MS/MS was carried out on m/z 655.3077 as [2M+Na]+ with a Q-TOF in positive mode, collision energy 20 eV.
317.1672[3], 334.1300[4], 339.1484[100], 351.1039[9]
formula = C18H21FN2O2
fragments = 339.1484 C18H21FN2NaO2+
